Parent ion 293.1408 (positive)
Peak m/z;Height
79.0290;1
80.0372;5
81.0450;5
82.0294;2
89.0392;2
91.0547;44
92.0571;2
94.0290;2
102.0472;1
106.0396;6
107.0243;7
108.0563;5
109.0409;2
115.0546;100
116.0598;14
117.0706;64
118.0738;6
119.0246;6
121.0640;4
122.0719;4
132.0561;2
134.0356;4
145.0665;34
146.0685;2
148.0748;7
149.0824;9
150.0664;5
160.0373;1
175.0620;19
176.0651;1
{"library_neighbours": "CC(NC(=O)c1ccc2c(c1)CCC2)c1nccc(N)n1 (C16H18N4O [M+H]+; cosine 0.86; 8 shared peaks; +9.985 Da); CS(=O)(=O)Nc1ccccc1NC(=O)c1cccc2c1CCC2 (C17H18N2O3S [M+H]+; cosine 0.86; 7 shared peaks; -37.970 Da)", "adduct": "[M+H]+", "candidate_formulas": "C14H17FN4O2 (-0.1 ppm), C17H16N4O (+3.8 ppm), C13H21FO6 (+4.5 ppm); 25 CHNOPSFCl formulas within 10 ppm", "formula": "C17H16N4O", "fragments": "175.0620 C8H7N4O+; 145.0665 C10H9O+; 117.0706 C9H9+; 115.0546 C9H7+; 91.0547 C7H7+", "rdbe": "12", "smiles": "Cc1nc2ccc(NC(=O)c3ccc4c(c3)CCC4)cn2n1", "name": "N-{2-methyl-[1,2,4]triazolo[1,5-a]pyridin-6-yl}-2,3-dihydro-1H-indene-5-carboxamide", "instrument": "Bruker timsTOF Pro 2", "collision_energy": "60 eV"}
